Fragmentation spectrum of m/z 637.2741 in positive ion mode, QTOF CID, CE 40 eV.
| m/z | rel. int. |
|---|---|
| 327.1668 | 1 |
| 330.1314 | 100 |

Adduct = [2M+Na]+
Neutral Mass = 307.1420
Formula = C16H21NO5
